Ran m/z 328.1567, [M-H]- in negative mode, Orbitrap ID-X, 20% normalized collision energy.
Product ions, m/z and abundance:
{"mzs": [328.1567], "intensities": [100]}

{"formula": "C16H24FNO5"}
